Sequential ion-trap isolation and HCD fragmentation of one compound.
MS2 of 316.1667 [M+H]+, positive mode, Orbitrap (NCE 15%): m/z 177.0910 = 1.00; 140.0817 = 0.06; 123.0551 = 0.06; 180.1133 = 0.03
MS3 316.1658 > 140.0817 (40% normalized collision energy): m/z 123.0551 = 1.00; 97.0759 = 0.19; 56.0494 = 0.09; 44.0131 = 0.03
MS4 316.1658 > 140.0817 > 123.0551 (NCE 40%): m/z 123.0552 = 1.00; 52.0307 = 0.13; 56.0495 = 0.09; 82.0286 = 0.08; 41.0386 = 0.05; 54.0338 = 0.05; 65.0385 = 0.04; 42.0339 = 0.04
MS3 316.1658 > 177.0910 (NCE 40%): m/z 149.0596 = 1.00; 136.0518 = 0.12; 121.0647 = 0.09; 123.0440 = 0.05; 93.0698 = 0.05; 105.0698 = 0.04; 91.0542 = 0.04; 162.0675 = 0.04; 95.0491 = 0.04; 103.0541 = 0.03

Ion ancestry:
C17H22N3O3+ -(C11H12O2)-> C6H10N3O+ -(H3N)-> C6H7N2O+
C17H22N3O3+ -(C6H9N3O)-> C11H13O2+
FORMULA: C17H21N3O3
SMILES: c1nn(C)c(C)c1C(=O)NC(CC)c1ccc2c(c1)OCCO2
